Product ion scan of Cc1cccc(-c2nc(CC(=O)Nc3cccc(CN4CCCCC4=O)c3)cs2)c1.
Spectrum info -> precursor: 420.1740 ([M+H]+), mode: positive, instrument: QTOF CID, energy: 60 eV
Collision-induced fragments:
peak_list = [(106.066, 100), (188.054, 59), (118.066, 33), (216.049, 10), (70.996, 8), (259.124, 5), (84.081, 4), (152.051, 4)]
CCS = 198.7
